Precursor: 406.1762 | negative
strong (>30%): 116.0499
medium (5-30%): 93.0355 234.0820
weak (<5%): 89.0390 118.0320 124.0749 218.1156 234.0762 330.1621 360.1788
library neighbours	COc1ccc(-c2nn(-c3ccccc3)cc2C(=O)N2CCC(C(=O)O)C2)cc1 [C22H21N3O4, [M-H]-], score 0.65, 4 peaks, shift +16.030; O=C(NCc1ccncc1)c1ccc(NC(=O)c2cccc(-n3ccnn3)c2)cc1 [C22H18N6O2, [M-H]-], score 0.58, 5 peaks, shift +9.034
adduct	[M+HCOO]-
formula	C22H23N3O2
groups	amide; benzene ring; pyridine; piperidine
smiles	CC1CCN(C(=O)c2ccc(NC(=O)c3cc4ccccn4c3)cc2)CC1
instrument	Bruker timsTOF Pro 2
collision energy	60 eV
ccs	288.6
